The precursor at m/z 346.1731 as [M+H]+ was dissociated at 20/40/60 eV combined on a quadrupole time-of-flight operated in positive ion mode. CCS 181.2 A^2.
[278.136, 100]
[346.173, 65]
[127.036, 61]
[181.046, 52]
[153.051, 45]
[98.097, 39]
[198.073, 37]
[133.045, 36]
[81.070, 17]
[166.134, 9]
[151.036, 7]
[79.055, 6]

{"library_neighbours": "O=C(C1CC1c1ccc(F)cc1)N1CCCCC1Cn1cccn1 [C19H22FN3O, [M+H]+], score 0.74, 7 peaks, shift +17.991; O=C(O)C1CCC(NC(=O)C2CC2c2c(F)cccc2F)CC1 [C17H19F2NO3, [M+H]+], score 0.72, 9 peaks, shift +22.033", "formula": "C19H21F2N3O", "rdbe": "10", "groups": "amide, benzene ring, pyrazole, aryl fluoride", "smiles": "Fc1cccc(F)c1C1CC1C(=O)NC1CCCCC1n1cccn1"}
